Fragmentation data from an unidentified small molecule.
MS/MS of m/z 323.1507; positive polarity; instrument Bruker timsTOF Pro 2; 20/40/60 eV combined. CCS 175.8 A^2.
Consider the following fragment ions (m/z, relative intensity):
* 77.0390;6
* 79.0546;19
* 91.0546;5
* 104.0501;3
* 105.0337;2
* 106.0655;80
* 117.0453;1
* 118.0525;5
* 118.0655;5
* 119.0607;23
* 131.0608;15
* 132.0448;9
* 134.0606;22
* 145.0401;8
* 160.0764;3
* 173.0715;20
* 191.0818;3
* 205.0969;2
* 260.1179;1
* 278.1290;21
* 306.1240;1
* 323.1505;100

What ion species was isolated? [M+H]+. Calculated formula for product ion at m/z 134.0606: C8H8NO+. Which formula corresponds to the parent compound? C18H18N4O2. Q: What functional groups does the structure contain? amide; benzene ring; imidazole. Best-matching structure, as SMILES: NC(=O)C(NC(=O)CCn1cnc2ccccc21)c1ccccc1.
